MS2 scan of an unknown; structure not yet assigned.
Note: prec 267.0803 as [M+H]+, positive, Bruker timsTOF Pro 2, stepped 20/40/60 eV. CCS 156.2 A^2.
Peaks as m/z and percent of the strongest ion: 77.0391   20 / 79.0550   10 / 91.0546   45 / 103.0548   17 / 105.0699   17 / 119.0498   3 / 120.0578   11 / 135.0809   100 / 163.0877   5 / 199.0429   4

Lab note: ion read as [M+H]+, so M = 267.0803 - 1.0073 = 266.0730 Da.
Formula: C12H14N2O3S, +1.9 ppm, RDBE 7 (one of 31 candidates at 10 ppm).
Annotated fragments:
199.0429 C9H11O3S+, loss of C3H4N2
135.0809 C9H11O+, loss of C3H4N2O2S
120.0578 C8H8O+, loss of C4H7N2O2S
105.0699 C8H9+, loss of C4H6N2O3S
103.0548 C8H7+, loss of C4H8N2O3S
91.0546 C7H7+, loss of C5H8N2O3S
77.0391 C6H5+, loss of C6H10N2O3S; phenyl
Each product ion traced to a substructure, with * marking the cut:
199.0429 *S(=O)(=O)c1cc(OC)c(C)cc1C
135.0809 *c1cc(OC)c(C)cc1C
105.0699 *c1cc(*)c(C)cc1C
103.0548 *c1cc(*)c(C)cc1C
Result: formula C12H14N2O3S, SMILES COc1cc(S(=O)(=O)n2cccn2)c(C)cc1C
